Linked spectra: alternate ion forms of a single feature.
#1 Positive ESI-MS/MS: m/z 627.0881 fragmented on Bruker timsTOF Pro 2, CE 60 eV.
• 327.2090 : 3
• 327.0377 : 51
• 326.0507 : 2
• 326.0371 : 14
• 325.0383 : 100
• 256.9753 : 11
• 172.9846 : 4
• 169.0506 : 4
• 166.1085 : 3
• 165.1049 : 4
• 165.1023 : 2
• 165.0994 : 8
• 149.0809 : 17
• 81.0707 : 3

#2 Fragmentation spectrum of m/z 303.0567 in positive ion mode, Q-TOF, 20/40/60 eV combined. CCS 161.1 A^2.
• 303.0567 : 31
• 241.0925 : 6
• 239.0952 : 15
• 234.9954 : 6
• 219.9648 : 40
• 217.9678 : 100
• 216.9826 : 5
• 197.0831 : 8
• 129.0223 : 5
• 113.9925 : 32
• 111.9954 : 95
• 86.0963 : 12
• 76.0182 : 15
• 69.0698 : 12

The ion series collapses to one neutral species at 302.0494 from 627.0881 as [2M+Na]+; 302.0494 from 303.0567 as [M+H]+.
Q: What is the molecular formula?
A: C12H15ClN2O3S
Q: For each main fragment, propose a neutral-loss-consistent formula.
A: from the [2M+Na]+ precursor, 325.0383 C12H15ClN2NaO3S+
Q: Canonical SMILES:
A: CC(NC(=O)CS(=O)(=O)c1ncccc1Cl)C1CC1
